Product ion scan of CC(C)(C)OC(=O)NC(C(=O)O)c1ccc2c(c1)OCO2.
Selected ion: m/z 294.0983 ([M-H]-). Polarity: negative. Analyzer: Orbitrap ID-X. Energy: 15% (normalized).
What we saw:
**HIGH, > 30 %** 148.0398 [C8H6NO2-]; 176.0345 [C9H6NO3-]; 220.0243 [C10H6NO5-]
**MID, 5–30 %** 41.9980 [CNO-]; 116.0136 [C7H2NO-]; 250.1078 [C13H16NO4-]
**LOW, ≤ 5 %** 57.9929 [CNO2-]; 73.0653 [C4H9O-]; 133.0163 [C7H3NO2-]; 134.0241 [C7H4NO2-]; 146.0241 [C8H4NO2-]; 192.0296 [C9H6NO4-]; 194.0450 [C9H8NO4-]; 294.0977 [C14H16NO6-]
